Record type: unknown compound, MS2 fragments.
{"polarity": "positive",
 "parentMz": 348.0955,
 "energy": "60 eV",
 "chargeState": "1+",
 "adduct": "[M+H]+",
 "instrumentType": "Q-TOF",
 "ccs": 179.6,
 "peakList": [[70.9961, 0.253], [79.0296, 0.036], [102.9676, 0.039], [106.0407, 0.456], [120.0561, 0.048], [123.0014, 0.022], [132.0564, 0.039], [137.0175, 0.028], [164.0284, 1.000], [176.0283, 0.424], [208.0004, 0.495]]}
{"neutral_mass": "347.0875", "precursor_ion": "C15H18N5OS2+", "fragments": "208.0004 C8H6N3S2+, 176.0283 C8H6N3S+, 164.0284 C7H6N3S+, 79.0296 C4H3N2+", "formula": "C15H17N5OS2", "rdbe": "10", "groups": "thioether, thiazole, pyrimidine", "smiles": "CC(C)(C)c1nnc(CSCc2csc(-c3ncccn3)n2)o1"}
